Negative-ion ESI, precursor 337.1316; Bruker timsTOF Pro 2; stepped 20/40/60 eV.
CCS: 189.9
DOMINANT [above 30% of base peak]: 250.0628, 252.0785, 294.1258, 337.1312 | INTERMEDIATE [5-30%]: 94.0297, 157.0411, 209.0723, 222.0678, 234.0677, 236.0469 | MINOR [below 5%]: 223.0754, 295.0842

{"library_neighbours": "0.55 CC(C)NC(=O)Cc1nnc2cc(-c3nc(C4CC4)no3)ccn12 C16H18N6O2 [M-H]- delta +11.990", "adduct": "[M-H]-", "neutral_mass": "338.1379", "formula": "C18H18N4O3", "fragments": "295.0842 C15H11N4O3-; 250.0628 C14H8N3O2-; 209.0723 C13H9N2O-; 157.0411 C9H5N2O-; 94.0297 C5H4NO-", "neutral_losses": "C3H6 (propene) to 295.0842", "rdbe": "12", "smiles": "Cc1cc(-c2nnco2)ccc1NC(=O)c1ccc(OC(C)C)nc1"}
